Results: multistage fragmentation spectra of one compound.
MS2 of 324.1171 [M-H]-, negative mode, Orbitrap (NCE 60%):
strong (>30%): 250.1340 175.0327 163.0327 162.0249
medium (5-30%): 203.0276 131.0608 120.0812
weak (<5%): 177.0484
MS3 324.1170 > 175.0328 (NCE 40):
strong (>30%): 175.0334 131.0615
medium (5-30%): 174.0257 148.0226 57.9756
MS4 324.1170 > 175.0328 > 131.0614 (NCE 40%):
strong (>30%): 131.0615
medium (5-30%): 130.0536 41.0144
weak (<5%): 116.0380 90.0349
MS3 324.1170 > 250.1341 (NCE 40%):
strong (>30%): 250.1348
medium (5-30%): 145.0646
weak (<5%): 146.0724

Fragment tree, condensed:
C18H18N3OS- -(C9H11NO)-> C9H7N2S- -(CS)-> C8H7N2-
Q: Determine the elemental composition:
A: C18H19N3OS
Q: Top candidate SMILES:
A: O=C(CSc1nc2ccc(C)cc2[nH]1)Nc1ccc(C)c(C)c1
